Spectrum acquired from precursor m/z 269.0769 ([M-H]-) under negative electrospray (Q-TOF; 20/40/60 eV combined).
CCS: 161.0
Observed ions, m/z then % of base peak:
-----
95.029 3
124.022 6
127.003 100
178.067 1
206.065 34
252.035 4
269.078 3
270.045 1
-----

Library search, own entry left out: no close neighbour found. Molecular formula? C12H15FN2O2S. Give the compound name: {2-[(2-fluorophenyl)sulfanyl]-3-methylbutanoyl}urea. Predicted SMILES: CC(C)C(Sc1ccccc1F)C(=O)NC(N)=O.
